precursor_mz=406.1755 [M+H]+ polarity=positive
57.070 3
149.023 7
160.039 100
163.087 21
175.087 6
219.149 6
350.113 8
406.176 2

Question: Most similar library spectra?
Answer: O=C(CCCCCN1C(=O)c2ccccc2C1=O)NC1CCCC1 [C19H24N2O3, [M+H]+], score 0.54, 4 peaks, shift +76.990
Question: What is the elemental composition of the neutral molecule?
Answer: C23H23N3O4
Question: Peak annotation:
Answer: 350.113 C19H16N3O4+; 163.087 C9H11N2O+; 160.039 C9H6NO2+
Question: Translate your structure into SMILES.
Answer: CC(C)CN1C(=O)CCc2cc(NC(=O)CN3C(=O)c4ccccc4C3=O)ccc21
Question: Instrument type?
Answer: Orbitrap ID-X
Question: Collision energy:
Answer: NCE 45%
